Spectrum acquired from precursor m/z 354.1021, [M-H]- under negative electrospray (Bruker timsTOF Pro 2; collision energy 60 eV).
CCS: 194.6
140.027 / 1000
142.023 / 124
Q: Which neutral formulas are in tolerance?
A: C12H18ClN9S (-0.2 ppm), C14H21ClF3N3S (-0.9 ppm), C19H18ClN3O2 (+1.8 ppm), C9H13F4N9O2 (-9.7 ppm); 85 CHNOPSFCl formulas within 10 ppm
Q: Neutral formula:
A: C19H18ClN3O2
Q: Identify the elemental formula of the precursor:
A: C19H17ClN3O2-
Q: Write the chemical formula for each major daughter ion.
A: 140.027 C7H7ClN-
Q: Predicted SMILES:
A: Cc1cc(Cl)ccc1NC(=O)CCCc1nc(-c2ccccc2)no1
